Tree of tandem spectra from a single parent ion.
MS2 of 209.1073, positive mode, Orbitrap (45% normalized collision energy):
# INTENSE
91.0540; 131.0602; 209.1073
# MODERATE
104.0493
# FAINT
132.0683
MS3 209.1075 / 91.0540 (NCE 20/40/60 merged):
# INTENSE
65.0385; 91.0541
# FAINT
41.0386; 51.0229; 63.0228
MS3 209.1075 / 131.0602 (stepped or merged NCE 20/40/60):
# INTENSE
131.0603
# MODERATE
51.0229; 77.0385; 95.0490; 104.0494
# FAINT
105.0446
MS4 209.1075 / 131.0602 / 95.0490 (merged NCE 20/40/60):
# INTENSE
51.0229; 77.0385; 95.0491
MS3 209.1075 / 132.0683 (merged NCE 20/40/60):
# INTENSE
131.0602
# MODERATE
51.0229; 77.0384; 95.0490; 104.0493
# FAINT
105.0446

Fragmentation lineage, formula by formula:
C14H13N2+, minus C7H6N2 gives C7H7+
C14H13N2+, minus C6H6 gives C8H7N2+
C14H13N2+, minus C6H5 gives C8H8N2+
ADDUCT: [M+H]+
FORMULA: C14H12N2
CLASS: Benzimidazoles
NP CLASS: Alkaloids / Anthranilic acid alkaloids / Phenazine alkaloids
SMILES: c1ccc(Cc2nc3ccccc3[nH]2)cc1
NAME: Bendazol
